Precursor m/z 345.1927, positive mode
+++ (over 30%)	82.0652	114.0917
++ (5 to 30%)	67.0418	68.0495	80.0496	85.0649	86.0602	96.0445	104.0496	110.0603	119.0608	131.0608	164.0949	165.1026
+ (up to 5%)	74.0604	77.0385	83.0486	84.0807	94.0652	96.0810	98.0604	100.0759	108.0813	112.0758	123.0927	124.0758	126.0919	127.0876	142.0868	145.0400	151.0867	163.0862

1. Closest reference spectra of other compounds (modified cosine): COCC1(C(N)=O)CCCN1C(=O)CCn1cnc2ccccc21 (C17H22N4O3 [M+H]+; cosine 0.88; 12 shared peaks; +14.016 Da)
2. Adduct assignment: [M+H]+
3. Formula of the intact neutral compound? C18H24N4O3
4. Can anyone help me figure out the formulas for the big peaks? 131.0608 C8H7N2+; 119.0608 C7H7N2+; 114.0917 C6H12NO+; 110.0603 C6H8NO+; 85.0649 C5H9O+; 82.0652 C5H8N+; 80.0496 C5H6N+; 68.0495 C4H6N+
5. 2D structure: CNC(=O)C1(COC)CCCN1C(=O)CCn1cnc2ccccc21
6. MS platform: Bruker timsTOF Pro 2
7. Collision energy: 60 eV
8. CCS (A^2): 178.8
